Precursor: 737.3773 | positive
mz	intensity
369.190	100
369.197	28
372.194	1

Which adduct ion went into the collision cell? [2M+H]+. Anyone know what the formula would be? C20H24N4O3. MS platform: Bruker timsTOF Pro 2. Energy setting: 20 eV. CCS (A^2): 277.4.
